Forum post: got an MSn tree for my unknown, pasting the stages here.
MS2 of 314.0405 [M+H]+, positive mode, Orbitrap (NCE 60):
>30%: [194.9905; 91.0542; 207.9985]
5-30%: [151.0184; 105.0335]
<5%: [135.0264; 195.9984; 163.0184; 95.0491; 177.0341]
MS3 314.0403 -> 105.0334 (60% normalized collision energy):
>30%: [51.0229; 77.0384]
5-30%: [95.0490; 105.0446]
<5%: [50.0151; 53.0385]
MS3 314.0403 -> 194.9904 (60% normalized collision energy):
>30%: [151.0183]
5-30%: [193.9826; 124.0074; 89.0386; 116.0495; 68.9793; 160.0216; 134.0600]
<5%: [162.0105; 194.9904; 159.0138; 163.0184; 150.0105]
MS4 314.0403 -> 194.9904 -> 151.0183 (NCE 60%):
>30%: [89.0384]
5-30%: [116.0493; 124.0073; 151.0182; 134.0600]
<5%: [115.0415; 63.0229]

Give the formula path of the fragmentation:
C17H13ClNOS+ -(C10H8ClNS)-> C7H5O+
{"formula": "C17H12ClNOS", "smiles": "O=C(CSc1ccnc2cc(Cl)ccc12)c1ccccc1"}
